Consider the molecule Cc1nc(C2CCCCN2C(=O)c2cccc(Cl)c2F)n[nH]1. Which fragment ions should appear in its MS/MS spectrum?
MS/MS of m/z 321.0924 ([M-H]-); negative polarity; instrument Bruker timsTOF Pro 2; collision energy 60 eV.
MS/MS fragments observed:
tall (above 30% of base peak):
121.064
medium (5-30%):
95.048 [C6H7O-], 132.055, 134.072 [C7H8N3-], 148.089
short (below 5%):
108.057 [C5H6N3-], 116.050, 169.064
Collision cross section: 186.6
